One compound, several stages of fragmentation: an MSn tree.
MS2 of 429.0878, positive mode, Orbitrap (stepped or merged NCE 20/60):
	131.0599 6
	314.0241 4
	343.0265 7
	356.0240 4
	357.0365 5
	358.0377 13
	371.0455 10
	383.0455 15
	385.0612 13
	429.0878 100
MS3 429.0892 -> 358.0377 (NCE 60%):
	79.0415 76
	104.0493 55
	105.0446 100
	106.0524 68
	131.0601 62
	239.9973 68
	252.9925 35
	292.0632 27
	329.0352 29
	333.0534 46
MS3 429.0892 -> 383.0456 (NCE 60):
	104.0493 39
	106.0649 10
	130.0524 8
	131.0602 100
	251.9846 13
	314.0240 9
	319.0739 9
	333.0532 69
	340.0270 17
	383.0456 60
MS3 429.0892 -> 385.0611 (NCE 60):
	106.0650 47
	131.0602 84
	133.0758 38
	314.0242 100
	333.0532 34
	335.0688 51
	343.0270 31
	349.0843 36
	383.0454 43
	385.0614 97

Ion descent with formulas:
C21H19Cl2N4O2+ -(CH10ClN)-> C20H9ClN3O2+
C21H19Cl2N4O2+ -(C2H6O)-> C19H13Cl2N4O+
C21H19Cl2N4O2+ -(C2H4O)-> C19H15Cl2N4O+
{"adduct": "[M+H]+", "formula": "C21H18Cl2N4O2", "smiles": "Cn1c(=O)c(-c2nc3ccc(N4CCOCC4)cc3[nH]2)c(Cl)c2cc(Cl)ccc21"}
